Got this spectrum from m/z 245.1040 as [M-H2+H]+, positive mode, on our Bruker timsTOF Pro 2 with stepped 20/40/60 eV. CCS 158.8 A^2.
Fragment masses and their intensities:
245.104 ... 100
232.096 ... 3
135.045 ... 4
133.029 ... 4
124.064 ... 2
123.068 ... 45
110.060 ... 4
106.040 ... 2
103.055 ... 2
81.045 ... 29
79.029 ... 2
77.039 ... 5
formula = C12H14N4O2
smiles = O=C(c1ccoc1)N1CCCCC1c1nc[nH]n1
